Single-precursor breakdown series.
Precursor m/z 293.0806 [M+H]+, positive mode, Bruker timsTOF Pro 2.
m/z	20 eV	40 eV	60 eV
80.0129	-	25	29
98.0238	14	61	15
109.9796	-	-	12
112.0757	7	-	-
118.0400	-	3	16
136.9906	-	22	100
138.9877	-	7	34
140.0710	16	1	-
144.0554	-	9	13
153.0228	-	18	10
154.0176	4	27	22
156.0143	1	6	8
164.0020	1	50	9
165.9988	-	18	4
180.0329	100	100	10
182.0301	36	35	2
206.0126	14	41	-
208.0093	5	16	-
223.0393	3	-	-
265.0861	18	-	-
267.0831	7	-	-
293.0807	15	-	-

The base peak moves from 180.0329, C8H7ClN3+, at the lowest energy to 136.9906, C6H2ClN2+, at the highest.
1. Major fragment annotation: 265.0861 C12H14ClN4O+; 206.0126 C9H5ClN3O+; 180.0329 C8H7ClN3+; 164.0020 C7H3ClN3+; 154.0176 C6H5ClN3+; 153.0228 C7H6ClN2+; 144.0554 C8H6N3+; 140.0710 C7H10NO2+
2. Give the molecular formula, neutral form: C13H13ClN4O2
3. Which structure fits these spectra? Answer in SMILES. CC(C)N1C(=O)CC(Nc2ncc(C#N)cc2Cl)C1=O
4. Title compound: 5-chloro-6-{[2,5-dioxo-1-(propan-2-yl)pyrrolidin-3-yl]amino}pyridine-3-carbonitrile
